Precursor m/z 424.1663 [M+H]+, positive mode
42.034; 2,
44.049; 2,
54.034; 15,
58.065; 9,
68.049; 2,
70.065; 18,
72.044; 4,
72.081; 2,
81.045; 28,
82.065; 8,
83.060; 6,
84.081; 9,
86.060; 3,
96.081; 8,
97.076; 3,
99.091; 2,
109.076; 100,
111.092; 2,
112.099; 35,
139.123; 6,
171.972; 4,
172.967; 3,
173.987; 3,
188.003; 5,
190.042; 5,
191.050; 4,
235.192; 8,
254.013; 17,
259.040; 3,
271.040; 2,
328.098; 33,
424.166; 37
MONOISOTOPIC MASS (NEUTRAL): 423.1593
Best-fit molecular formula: C20H27Cl2N5O
Fragmentation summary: 328.098 C15H20Cl2N3O+, 254.013 C12H10Cl2NO+, 112.099 C6H12N2+, 109.076 C6H9N2+, 81.045 C4H5N2+, 70.065 C4H8N+, 58.065 C3H8N+, 54.034 C3H4N+
Present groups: amide; tertiary amine; benzene ring; imidazole; aryl chloride
Any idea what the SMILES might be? CCn1ccnc1CN1CCCN(C(C)C(=O)Nc2cccc(Cl)c2Cl)CC1
Instrument: Orbitrap ID-X, MSn scans merged into one pseudo-MS2
CE: NCE 20/30/40/60 merged
